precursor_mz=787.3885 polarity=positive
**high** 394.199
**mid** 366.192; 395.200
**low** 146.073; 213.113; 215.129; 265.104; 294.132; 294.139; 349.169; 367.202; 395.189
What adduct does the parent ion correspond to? [2M+H]+. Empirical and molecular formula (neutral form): C20H23N7O2. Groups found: amide, benzene ring, pyrrolidine. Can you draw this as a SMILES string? CC1(Cn2cc(C(=O)N3CCCC3c3nc(-c4ccccc4)n[nH]3)nn2)COC1. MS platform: Bruker timsTOF Pro 2. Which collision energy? stepped 20/40/60 eV. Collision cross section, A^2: 267.1.
